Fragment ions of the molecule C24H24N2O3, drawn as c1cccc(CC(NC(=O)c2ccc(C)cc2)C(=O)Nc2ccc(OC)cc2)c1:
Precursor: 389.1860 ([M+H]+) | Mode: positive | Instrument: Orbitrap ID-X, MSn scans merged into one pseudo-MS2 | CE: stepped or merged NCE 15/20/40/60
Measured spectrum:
|| peak_mz || norm. int. || label ||
|| 119.0490 || 100 || C8H7O+ ||
|| 238.1221 || 50 || C16H16NO+ ||
|| 91.0541 || 46 || C7H7+ ||
|| 266.1170 || 34 || C17H16NO2+ ||
|| 65.0385 || 31 || C5H5+ ||
|| 119.0599 || 15 ||  ||
|| 109.0647 || 13 || C7H9O+ ||
